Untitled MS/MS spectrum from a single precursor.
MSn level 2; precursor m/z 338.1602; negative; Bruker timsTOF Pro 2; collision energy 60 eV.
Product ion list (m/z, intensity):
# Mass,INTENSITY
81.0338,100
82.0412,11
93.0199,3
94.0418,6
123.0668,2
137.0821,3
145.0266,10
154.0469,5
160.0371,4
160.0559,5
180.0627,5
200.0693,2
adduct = [M-H]-
fragments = 160.0559 C10H7FN-, 145.0266 C7H4F3-, 94.0418 C4H4N3-, 82.0412 C3H4N3-, 81.0338 C3H3N3-
formula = C16H20F3N5
rdbe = 8
groups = tertiary amine, aniline nitrogen, benzene ring, piperazine, trifluoromethyl
smiles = CC1CN(c2ccc(C(F)(F)F)cc2)CC(C)N1Cc1nc[nH]n1
